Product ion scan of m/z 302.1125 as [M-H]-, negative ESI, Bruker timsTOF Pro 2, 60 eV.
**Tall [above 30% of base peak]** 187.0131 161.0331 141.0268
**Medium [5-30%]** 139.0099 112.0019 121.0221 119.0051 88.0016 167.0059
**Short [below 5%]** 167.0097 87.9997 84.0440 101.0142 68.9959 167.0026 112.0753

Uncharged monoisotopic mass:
303.1195
Which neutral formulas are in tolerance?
C13H16F3N3O2 (+1.0 ppm), C13H19F2N3OS (-6.3 ppm), C12H24Cl2FNO2 (+9.8 ppm); 32 CHNOPSFCl formulas within 10 ppm
Identify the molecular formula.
C13H16F3N3O2
Assigned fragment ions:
187.0131 C7H2F3N2O-, 167.0059 C7HF2N2O-, 161.0331 C6H4F3N2-, 141.0268 C6H3F2N2-, 139.0099 C6HF2N2-
Identify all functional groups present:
alcohol; urea; pyridine; trifluoromethyl
Propose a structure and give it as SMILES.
O=C(Nc1ccc(C(F)(F)F)nc1)N1CCCC(O)CC1
